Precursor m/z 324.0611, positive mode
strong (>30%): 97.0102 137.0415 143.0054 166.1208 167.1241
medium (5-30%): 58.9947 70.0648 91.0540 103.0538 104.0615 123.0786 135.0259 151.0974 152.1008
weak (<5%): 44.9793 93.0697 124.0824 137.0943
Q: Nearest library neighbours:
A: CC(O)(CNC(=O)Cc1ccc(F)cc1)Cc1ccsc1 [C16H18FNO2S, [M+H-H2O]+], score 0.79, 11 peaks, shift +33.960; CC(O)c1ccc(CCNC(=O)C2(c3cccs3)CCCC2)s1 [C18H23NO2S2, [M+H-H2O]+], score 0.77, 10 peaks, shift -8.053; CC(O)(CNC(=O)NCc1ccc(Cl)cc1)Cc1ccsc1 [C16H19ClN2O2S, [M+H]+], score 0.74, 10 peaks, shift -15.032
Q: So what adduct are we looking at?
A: [M+H-H2O]+
Q: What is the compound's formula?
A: C16H17ClFNO2S
Q: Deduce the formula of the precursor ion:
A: C16H16ClFNOS+
Q: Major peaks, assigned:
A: 143.0054 C7H5ClF+, 137.0415 C8H9S+, 135.0259 C8H7S+, 97.0102 C5H5S+, 91.0540 C7H7+, 70.0648 C4H8N+
Q: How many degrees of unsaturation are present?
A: 8
Q: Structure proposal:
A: CC(O)(CNC(=O)Cc1c(F)cccc1Cl)Cc1ccsc1
Q: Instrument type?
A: Orbitrap ID-X
Q: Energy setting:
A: NCE 60
